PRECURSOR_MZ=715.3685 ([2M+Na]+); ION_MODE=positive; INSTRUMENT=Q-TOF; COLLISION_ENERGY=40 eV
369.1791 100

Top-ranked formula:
C19H26N2O4
